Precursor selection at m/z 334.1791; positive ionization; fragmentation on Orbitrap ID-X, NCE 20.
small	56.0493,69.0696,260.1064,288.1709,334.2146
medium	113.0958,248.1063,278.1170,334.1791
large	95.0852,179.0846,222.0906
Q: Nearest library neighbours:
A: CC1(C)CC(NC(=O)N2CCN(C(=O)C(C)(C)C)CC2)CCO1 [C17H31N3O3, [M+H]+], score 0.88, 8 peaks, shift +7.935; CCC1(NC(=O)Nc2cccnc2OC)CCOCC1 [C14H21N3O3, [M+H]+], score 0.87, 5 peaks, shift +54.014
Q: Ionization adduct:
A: [M+H]+
Q: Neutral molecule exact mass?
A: 333.1722
Q: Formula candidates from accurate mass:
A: C14H27N3O4S (-1.2 ppm), C15H28FN3S2 (+2.9 ppm), C20H22F3N (+4.2 ppm); 15 CHNOPSFCl formulas within 5 ppm
Q: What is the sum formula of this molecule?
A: C14H27N3O4S
Q: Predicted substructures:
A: sulfonamide; urea; piperazine
Q: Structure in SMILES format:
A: CCS(=O)(=O)N1CCN(C(=O)NC2CCOC(C)(C)C2)CC1
